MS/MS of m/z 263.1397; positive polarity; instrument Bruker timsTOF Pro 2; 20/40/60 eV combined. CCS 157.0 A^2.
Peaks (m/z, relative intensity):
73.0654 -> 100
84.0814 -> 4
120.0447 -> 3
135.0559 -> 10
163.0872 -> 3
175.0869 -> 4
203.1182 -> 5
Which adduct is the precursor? [M+H]+. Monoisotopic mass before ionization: 262.1317. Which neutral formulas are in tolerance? C14H18N2O3 (+2.6 ppm), C12H20F2N2S (+3.4 ppm), C14H21ClF2 (+9.3 ppm); 13 CHNOPSFCl formulas within 10 ppm. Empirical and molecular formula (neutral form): C14H18N2O3. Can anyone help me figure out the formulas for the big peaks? 203.1182 C12H15N2O+; 175.0869 C10H11N2O+; 163.0872 C9H11N2O+; 135.0559 C7H7N2O+; 73.0654 C4H9O+. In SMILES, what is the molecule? CCOc1cccc(-c2noc(C(C)(C)OC)n2)c1.
